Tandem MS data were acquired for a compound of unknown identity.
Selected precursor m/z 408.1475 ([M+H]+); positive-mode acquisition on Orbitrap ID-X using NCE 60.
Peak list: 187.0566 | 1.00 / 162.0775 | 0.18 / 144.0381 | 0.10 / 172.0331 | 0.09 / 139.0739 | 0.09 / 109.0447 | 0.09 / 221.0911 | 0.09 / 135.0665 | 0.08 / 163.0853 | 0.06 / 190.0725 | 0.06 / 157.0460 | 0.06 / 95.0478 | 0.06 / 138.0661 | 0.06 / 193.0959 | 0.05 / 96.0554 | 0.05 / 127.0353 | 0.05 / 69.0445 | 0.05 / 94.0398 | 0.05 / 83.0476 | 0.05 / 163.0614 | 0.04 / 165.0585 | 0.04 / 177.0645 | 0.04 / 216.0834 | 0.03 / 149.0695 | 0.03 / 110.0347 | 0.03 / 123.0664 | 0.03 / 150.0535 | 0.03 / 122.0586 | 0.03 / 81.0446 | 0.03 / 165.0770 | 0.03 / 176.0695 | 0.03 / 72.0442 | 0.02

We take [M+H]+, so the intact neutral weighs 408.1475 - 1.0073 = 407.1402 Da.
Neutral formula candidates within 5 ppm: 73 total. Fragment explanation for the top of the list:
C16H21F4N5OS -0.2 ppm, 100%
C18H19F2N5O4 -0.7 ppm, 100%
C13H20ClF2N9O2 +1.4 ppm, 100%
C12H20F2N9O3P +1.8 ppm, 100%
Tie-break: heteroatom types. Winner C18H19F2N5O4 (-0.7 ppm, RDBE 11); runner-up C16H21F4N5OS needs more element kinds.
Major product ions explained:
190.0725 C8H8N5O+, loss of C10H12F2O3
187.0566 C9H9F2O2+, loss of C9H11N5O2
172.0331 C8H6F2O2+, loss of C10H14N5O2
163.0853 C7H9N5+, loss of C11H11F2O4
162.0775 C7H8N5+, loss of C11H12F2O4
144.0381 C7H6F2O+, loss of C11H14N5O3
109.0447 C7H6F+, loss of C11H14FN5O4; fluorobenzyl
Putative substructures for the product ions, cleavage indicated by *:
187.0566 *Cc1c(F)c(OC)cc(OC)c1F
172.0331 *c1c(F)c(OC)cc(OC)c1F
162.0775 *c1cnc(Nc2cnn(*)c2)nc1
Spectrum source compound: COc1cc(OC)c(F)c(COc2cnc(Nc3cnn(CCO)c3)nc2)c1F, C18H19F2N5O4.
Be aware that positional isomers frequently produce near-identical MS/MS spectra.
